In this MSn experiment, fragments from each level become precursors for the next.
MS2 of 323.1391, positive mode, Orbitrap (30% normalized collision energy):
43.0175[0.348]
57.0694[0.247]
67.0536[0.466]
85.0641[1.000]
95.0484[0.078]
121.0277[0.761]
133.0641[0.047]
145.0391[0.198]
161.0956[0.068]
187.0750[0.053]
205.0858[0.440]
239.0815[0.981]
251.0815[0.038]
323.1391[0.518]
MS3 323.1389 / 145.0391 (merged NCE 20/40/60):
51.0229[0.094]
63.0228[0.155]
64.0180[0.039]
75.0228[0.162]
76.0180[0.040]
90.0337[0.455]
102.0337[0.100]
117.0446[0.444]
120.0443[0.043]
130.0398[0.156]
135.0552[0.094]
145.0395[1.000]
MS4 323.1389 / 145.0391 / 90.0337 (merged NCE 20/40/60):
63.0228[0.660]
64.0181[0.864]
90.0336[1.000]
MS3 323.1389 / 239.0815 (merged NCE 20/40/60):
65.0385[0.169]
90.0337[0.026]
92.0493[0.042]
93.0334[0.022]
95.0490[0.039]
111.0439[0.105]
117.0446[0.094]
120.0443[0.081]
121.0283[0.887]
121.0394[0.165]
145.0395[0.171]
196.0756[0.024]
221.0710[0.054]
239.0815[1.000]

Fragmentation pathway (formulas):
C19H19N2O3+, minus C11H14O2 gives C8H5N2O+, minus C2HNO gives C6H4N+
C19H19N2O3+, minus C5H8O gives C14H11N2O2+
Question: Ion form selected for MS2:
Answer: [M+H]+
Question: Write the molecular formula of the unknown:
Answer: C19H18N2O3
Question: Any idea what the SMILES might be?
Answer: N#Cc1ccccc1NC(=O)c1ccc(OCC2CCCO2)cc1
Question: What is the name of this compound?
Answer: N-(2-cyanophenyl)-4-(tetrahydro-2-furanylmethoxy)benzamide
